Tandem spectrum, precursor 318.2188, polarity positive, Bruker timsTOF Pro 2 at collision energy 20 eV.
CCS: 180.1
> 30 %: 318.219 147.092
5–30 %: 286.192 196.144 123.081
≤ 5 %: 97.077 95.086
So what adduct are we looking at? [M+H]+. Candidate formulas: C17H32ClNO2 (-2.0 ppm), C18H27N3O2 (+3.8 ppm), C13H27F4N3O (+7.9 ppm), C11H24FN9O (+8.6 ppm); 13 CHNOPSFCl formulas within 10 ppm. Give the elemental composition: C18H27N3O2. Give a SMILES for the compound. COC1CC(c2nc(C)c(C)[nH]2)N(C(=O)C(C)=C2CCCC2)C1.
